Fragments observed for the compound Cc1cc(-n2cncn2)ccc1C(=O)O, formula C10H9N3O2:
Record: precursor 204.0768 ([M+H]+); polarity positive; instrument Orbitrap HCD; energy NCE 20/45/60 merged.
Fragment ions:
204.0767	999	C10H10N3O2+
131.0601	21
118.0523	25
106.0648	24
105.0444	40
95.0488	191	C6H7O+
91.0539	59	C7H7+
89.0382	20	C7H5+
79.0539	158	C6H7+
77.0382	58	C6H5+
70.0396	46	C2H4N3+
